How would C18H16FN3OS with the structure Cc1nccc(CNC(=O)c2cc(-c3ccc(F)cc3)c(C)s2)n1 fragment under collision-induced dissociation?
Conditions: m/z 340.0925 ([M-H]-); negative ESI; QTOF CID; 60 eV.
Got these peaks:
intense, over 30%:
159.062 190.026 [C11H7FS-]
moderate, 5 to 30%:
93.046 [C5H5N2-] 96.004 157.046 170.018 171.027 [C11H7S-] 189.018 [C11H6FS-]
faint, up to 5%:
133.047 151.001 164.009
Ion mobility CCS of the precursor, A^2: 190.3
